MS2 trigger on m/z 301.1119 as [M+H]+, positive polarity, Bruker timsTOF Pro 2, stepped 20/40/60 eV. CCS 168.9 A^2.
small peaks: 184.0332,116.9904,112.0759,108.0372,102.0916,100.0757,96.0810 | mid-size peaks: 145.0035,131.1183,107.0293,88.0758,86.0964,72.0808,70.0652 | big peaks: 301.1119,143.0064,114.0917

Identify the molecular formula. C14H18ClFN2O2. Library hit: 2-(2-chloro-6-fluorophenyl)-N-[(4-methylmorpholin-2-yl)methyl]acetamide. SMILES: CN1CCOC(CNC(=O)Cc2c(F)cccc2Cl)C1.
